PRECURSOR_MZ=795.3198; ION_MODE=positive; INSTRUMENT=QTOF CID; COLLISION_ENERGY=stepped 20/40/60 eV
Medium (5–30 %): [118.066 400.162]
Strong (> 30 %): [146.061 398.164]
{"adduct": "[2M+H]+", "formula": "C22H24ClN3O2", "fragments": "398.164 C22H25ClN3O2+; 146.061 C9H8NO+; 118.066 C8H8N+", "smiles": "CC1CCCCN1C(=O)c1ccc(NC(=O)C2(c3ccccn3)CC2)cc1Cl"}
